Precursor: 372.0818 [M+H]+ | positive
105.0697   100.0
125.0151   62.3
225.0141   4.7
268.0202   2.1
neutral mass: 371.0747
formula: C20H18ClNO2S
fragments: 225.0141 C11H10ClOS+, 125.0151 C7H6Cl+, 105.0697 C8H9+
diagnostic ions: 125.0151 = chlorobenzyl
rdbe: 12
smiles: CC(NC(=O)c1sccc1OCc1ccc(Cl)cc1)c1ccccc1
instrument: Orbitrap ID-X
collision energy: NCE 20%
